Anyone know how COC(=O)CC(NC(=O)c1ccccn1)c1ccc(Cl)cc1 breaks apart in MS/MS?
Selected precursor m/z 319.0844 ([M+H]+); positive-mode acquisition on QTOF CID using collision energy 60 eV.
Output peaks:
strong (>30%): 78.034 91.054 138.995 155.026
medium (5-30%): 106.029 111.000 125.015
weak (<5%): 65.038 101.039 102.047 115.054 137.016
Ion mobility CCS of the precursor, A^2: 176.0
